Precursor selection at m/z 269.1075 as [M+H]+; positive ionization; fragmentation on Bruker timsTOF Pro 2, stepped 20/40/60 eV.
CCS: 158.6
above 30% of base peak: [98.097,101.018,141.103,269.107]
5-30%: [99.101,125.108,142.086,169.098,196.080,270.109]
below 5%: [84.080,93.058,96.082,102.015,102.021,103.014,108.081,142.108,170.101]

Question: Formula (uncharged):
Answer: C11H16N4O2S
Question: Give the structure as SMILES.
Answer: n1nc(C)c(C(=O)N2CCC(C)CC2C(N)=O)s1
